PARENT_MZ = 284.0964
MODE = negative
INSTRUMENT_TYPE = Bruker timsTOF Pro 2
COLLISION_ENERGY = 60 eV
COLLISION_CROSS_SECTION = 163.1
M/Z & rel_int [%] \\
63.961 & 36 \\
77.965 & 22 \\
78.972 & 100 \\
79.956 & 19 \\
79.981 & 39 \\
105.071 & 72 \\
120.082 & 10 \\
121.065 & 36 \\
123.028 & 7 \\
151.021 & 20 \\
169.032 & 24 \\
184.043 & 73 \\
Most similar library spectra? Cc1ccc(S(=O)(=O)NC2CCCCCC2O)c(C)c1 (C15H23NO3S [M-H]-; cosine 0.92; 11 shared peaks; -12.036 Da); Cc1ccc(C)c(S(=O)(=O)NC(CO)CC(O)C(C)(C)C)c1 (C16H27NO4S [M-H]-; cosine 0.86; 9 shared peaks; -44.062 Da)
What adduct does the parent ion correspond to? [M-H]-
Write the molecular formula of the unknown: C13H19NO4S
SMILES: Cc1ccc(S(=O)(=O)NC2(CO)CCOC2)c(C)c1
